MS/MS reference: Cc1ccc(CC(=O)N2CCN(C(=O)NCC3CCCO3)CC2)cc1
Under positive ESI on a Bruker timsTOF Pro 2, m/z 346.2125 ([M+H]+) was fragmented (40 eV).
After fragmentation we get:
70.065 22 C4H8N+
71.060 20 C3H7N2+
77.039 23 C6H5+
79.054 22 C6H7+
85.076 30 C4H9N2+
87.091 999 C4H11N2+
103.054 21 C8H7+
105.070 918 C8H9+
113.071 338 C5H9N2O+
176.108 37 C11H14NO+
219.150 74 C13H19N2O+
Collision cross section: 183.3
